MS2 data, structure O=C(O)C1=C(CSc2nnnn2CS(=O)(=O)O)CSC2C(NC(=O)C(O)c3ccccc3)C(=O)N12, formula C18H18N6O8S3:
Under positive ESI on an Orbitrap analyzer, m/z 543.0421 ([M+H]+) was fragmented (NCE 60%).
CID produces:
strong (>30%): 68.0491 107.0486 [C7H7O+] 108.0678 112.0212 [C5H6NS+] 158.0267 [C6H8NO2S+]
medium (5-30%): 112.0387 141.0475 156.0110 [C6H6NO2S+]
